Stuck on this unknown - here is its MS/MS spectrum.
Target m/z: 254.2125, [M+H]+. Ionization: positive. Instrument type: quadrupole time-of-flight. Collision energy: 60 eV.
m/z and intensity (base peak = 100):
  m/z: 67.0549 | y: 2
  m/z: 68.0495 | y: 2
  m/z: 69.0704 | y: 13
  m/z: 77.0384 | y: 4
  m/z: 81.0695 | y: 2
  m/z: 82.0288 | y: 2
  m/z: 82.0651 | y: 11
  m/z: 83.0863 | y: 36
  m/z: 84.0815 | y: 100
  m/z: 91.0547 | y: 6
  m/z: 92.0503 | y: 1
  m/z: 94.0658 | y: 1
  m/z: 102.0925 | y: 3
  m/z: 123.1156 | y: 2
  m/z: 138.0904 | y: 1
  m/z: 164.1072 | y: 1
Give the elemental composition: C15H27NO2
Predicted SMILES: CC1CC(C(=O)N2CCCC(O)C2)CC(C)(C)C1
